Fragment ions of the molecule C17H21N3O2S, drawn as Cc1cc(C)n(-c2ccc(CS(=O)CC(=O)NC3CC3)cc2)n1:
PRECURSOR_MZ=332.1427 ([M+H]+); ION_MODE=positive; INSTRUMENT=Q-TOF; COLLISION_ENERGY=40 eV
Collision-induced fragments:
185.108[1.00] [C12H13N2+]
186.115[0.65] [C12H14N2+]
144.081[0.16]
169.089[0.14] [C12H11N+]
171.092[0.11] [C11H11N2+]
117.070[0.10]
145.085[0.08]
168.081[0.06] [C12H10N+]
